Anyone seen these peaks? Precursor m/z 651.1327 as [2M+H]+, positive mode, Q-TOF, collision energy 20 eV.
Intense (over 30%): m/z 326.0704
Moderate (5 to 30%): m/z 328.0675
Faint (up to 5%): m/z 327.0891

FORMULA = C14H13ClFN3O3
FRAGMENTS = 326.0704 C14H14ClFN3O3+
